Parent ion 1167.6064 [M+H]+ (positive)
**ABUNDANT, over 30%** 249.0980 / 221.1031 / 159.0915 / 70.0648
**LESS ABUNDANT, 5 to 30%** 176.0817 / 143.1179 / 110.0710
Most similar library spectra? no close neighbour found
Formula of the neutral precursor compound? C56H78N16O12
Assigned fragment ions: 249.0980 C11H13N4O3+, 221.1031 C10H13N4O2+, 159.0915 C10H11N2+
Indicative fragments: 159.0915 = tryptophan immonium, 110.0710 = histidine immonium, 70.0648 = pyrrolinium (proline/pyrrolidine immonium)
What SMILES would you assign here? CCNC(=O)C1CCCN1C(=O)C(CCCN=C(N)N)NC(=O)C(CC(C)C)NC(=O)C(C)NC(=O)C(Cc1ccc(O)cc1)NC(=O)C(CO)NC(=O)C(Cc1c[nH]c2ccccc12)NC(=O)C(Cc1cnc[nH]1)NC(=O)C1CCC(=O)N1
Give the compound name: Alarelin
Instrument: Orbitrap ID-X
CE: NCE 45%
